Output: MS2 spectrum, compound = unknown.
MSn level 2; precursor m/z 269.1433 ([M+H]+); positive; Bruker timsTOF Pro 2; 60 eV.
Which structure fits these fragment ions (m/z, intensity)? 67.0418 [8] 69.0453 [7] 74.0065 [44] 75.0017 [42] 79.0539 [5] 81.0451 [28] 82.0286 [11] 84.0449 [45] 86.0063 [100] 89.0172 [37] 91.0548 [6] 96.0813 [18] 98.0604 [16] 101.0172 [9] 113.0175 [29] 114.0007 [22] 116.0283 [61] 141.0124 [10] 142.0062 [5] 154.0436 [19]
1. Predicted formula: C12H20N4OS
2. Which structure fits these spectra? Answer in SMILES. C1CC(=O)NC(C(C)(C)C)C1Nc1nc(C)ns1
